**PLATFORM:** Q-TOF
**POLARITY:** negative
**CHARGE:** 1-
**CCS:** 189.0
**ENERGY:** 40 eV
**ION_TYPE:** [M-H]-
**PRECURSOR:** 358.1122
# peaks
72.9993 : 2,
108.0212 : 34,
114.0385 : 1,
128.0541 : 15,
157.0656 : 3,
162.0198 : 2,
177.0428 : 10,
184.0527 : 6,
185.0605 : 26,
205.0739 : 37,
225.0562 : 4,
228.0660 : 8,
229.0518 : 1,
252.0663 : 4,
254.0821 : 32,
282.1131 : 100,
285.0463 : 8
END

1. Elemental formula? C19H21NO4S
2. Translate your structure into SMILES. CC1(C)CN(C(=O)c2cc(Oc3ccccc3)ccc2O)CCS1=O
